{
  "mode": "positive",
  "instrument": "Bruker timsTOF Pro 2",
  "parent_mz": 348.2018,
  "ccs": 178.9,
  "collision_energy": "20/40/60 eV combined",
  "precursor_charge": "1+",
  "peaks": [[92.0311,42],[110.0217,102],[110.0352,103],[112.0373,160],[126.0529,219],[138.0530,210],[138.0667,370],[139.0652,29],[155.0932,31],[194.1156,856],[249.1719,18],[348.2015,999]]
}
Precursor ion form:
[M+H]+
Which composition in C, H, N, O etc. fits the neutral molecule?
C15H24F3N5O
Substructures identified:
amide; tertiary amine; piperidine; trifluoromethyl
Molecular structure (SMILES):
FC(F)(F)CN1CCC(C(C)NC(=O)c2nn(CC)nc2C)CC1
